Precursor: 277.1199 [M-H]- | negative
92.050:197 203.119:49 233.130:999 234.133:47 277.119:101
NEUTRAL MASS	278.1267
FORMULA	C14H18N2O4
NEUTRAL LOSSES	CO2 (carbon dioxide) to 233.130
SMILES	Cc1nc(C(=O)NC2CCOC2(C)C)ccc1C(=O)O
INSTRUMENT	Bruker timsTOF Pro 2
COLLISION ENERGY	stepped 20/40/60 eV
CCS	175.4
